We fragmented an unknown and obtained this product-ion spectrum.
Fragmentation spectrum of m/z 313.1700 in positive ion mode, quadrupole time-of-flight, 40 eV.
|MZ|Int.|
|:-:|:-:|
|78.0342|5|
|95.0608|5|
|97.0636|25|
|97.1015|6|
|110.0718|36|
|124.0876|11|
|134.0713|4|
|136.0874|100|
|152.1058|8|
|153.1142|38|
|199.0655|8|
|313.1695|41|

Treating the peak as [M+H]+ leaves a neutral of 313.1700 - 1.0073 = 312.1627 Da.
Mass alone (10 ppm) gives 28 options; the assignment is C14H24N4O2S, error +2.3 ppm, RDBE 5.
Top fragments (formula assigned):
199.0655 C7H11N4OS+, loss of C7H14O
153.1142 C7H13N4+, loss of C7H12O2S
136.0874 C7H10N3+, loss of C7H15NO2S
134.0713 C7H8N3+, loss of C7H17NO2S
124.0876 C6H10N3+, loss of C8H15NO2S
110.0718 C5H8N3+, loss of C9H17NO2S
97.1015 C7H13+, loss of C7H12N4O2S
95.0608 C5H7N2+, loss of C9H18N2O2S
The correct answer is 1-cyclohexyl-N-{3-methyl-5H,6H,7H,8H-[1,2,4]triazolo[4,3-a]pyridin-6-yl}methanesulfonamide, C14H24N4O2S, SMILES c1(C)nnc2n1CC(NS(=O)(=O)CC1CCCCC1)CC2.
